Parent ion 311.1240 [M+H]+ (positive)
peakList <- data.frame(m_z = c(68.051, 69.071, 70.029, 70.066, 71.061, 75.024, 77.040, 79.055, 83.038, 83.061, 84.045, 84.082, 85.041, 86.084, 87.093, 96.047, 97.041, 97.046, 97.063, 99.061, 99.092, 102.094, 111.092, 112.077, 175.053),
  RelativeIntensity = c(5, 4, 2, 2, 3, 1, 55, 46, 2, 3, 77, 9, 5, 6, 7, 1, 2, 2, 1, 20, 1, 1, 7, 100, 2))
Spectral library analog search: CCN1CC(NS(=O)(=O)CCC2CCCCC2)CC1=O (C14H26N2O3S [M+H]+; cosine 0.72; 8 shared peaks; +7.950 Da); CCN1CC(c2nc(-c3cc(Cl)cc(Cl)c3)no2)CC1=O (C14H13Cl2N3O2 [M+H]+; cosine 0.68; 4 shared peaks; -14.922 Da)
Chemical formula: C12H20F2N2O3S
Write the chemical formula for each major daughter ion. 112.077 C6H10NO+; 111.092 C6H11N2+; 99.061 C6H8F+; 87.093 C4H11N2+; 86.084 C4H10N2+; 84.082 C5H10N+; 84.045 C4H6NO+; 68.051 C4H6N+
Deduced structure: CCN1CC(NS(=O)(=O)CC2CCCC2(F)F)CC1=O
MS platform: Bruker timsTOF Pro 2
Energy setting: 60 eV
CCS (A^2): 165.1
